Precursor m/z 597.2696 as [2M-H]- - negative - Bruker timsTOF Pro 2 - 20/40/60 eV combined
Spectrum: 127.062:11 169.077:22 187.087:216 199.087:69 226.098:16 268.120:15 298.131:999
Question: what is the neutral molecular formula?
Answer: C15H17N5O2
Question: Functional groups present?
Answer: amide, alcohol, benzene ring, indole
Question: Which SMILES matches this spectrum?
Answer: Cc1ccc2[nH]c(C(=O)NCc3nnc(CO)[nH]3)cc2c1C
